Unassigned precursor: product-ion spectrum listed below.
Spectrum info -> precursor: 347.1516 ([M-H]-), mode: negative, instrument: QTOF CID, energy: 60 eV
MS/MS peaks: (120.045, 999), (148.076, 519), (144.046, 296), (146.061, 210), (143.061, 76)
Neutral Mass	348.1586
Precursor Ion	C20H19N4O2-
Fragments	148.076 C9H10NO-, 146.061 C9H8NO-, 144.046 C9H6NO-, 143.061 C9H7N2-, 120.045 C7H6NO-
Formula	C20H20N4O2
Rdbe	13
Groups	amide; benzene ring; pyridine; pyrazole
Smiles	c1cc(-n2cccn2)ccc1CNC(=O)c1cc2c([nH]c1=O)CCCC2
Name	2-oxo-N-{[4-(1H-pyrazol-1-yl)phenyl]methyl}-1,2,5,6,7,8-hexahydroquinoline-3-carboxamide
